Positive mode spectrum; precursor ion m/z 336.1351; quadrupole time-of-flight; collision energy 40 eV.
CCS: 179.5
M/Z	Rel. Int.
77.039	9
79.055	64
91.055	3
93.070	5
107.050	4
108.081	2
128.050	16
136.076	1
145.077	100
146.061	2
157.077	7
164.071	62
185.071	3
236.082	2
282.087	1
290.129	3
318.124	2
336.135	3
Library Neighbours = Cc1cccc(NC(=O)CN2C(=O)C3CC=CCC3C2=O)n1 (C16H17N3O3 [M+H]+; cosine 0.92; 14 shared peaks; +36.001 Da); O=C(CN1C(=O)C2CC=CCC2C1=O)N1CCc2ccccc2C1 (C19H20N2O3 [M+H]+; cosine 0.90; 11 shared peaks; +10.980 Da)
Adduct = [M+H]+
Formula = C19H17N3O3
Groups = amide; imide; benzene ring; pyridine
Smiles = O=C(CN1C(=O)C2CC=CCC2C1=O)Nc1ccc2ccccc2n1
